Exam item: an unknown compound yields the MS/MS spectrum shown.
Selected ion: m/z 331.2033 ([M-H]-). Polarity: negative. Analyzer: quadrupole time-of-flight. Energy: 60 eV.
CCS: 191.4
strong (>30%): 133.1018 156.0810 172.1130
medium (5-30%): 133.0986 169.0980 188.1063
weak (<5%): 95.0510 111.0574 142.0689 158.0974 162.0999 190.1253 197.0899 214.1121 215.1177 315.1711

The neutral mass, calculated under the [M-H]- assumption, is 331.2033 + 1.0073 = 332.2106 Da.
Accurate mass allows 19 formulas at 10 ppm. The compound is C19H28N2O3 (+1.8 ppm, 7 rings plus double bonds).
Proposed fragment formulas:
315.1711 C18H23N2O3-, loss of CH4
215.1177 C13H15N2O-, loss of C6H12O2
188.1063 C12H14NO-, loss of C7H13NO2
172.1130 C12H14N-, loss of C7H13NO3
169.0980 C8H13N2O2-, loss of C11H14O
158.0974 C11H12N-, loss of C8H15NO3
156.0810 C11H10N-, loss of C8H17NO3
133.1018 C10H13-, loss of C9H14N2O3
111.0574 C5H7N2O-, loss of C14H20O2
Annotated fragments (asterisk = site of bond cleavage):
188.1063 *CNC(=O)c1ccc(C(C)(C)C)cc1
169.0980 *NCC(=O)NC1(C)CCOCC1
133.1018 *c1ccc(C(C)(C)C)cc1
Identification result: 2-[(4-tert-butylphenyl)formamido]-N-(4-methyloxan-4-yl)acetamide (C19H28N2O3) with SMILES c1cc(C(C)(C)C)ccc1C(=O)NCC(=O)NC1(C)CCOCC1.
